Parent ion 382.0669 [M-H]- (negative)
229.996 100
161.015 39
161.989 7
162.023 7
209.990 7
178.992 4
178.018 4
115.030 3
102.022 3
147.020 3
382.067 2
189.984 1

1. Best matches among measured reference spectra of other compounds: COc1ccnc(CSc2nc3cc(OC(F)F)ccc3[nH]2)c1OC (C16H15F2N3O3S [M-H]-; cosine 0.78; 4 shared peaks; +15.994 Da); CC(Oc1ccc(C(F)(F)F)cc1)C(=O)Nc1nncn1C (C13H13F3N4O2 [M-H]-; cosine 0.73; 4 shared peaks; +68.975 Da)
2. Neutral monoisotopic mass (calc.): 383.0751
3. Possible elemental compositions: C11H10FN9O6 (+1.0 ppm), C16H15F2N3O4S (-2.5 ppm), C12H17ClF2N5O3P (+4.2 ppm), C12H11F2N9O2S (+4.5 ppm); 84 CHNOPSFCl formulas within 5 ppm
4. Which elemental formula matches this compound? C16H15F2N3O4S
5. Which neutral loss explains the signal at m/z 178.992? C9H11F2NO2
6. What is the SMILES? COc1ccnc(C[S+]([O-])c2nc3ccc(OC(F)F)cc3[nH]2)c1OC
7. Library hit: pantoprazole
8. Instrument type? Orbitrap ID-X
9. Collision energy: merged NCE 15/20/60
